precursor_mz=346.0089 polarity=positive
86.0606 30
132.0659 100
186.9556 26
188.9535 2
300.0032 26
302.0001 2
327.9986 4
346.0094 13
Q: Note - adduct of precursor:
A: [M+H]+
Q: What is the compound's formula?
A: C13H13BrFNO4
Q: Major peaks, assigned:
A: 327.9986 C13H12BrFNO3+; 300.0032 C12H12BrFNO2+; 186.9556 C7H5BrF+; 132.0659 C5H10NO3+; 86.0606 C4H8NO+
Q: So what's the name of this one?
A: 4-[2-(3-bromo-4-fluorophenyl)acetyl]morpholine-3-carboxylic acid
Q: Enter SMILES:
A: O=C(O)C1COCCN1C(=O)Cc1ccc(F)c(Br)c1
Q: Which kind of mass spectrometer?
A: Bruker timsTOF Pro 2
Q: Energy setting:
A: 20 eV
Q: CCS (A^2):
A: 168.8
